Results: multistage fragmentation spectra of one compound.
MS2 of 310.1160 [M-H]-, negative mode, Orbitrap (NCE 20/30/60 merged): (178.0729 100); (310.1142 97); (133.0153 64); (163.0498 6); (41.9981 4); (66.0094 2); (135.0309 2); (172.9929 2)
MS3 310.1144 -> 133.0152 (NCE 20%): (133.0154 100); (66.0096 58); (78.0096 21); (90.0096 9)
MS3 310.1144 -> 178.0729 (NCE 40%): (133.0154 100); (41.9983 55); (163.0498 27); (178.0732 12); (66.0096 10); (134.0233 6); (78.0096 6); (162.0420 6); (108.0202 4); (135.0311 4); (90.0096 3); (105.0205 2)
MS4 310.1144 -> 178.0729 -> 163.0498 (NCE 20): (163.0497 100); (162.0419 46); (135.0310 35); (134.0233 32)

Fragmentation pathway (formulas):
C12H16N5O5- -(C7H15NO4)-> C5HN4O-
C12H16N5O5- -(C5H8O4)-> C7H8N5O- -(CH3)-> C6H5N5O-
Candidate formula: C12H17N5O5
Elucidated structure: CN(C)c1nc(=O)c2ncn(C3OC(CO)C(O)C3O)c2[nH]1
Compound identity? N,N-Dimethylguanosine
